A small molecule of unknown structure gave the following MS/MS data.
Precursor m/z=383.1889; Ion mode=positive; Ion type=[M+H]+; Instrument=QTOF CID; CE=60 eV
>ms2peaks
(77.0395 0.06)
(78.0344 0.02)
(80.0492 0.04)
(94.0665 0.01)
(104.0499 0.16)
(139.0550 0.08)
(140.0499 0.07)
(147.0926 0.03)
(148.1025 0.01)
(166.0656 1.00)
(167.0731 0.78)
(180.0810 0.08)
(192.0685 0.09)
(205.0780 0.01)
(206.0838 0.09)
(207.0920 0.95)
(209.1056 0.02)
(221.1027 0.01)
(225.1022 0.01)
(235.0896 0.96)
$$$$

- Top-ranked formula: C24H22N4O
- Which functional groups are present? amide; benzene ring; pyridine; pyrrolidine; imidazole
- Putative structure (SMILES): Cc1nc2cc(C(=O)N3CCCC3c3ccncc3)ccc2n1-c1ccccc1
